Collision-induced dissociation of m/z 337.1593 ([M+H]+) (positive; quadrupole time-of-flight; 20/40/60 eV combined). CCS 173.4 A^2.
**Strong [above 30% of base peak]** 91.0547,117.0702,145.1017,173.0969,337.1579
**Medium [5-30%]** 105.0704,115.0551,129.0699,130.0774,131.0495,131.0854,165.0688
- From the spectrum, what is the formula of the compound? C17H24N2O3S
- Precursor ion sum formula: C17H25N2O3S+
- Assigned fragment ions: 173.0969 C12H13O+; 145.1017 C11H13+; 91.0547 C7H7+
- Name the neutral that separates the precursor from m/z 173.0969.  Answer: C5H12N2O2S
- Assigned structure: S(C)(=O)(=O)NC1CCN(C(=O)C2(CCc3ccccc3)CC2)C1
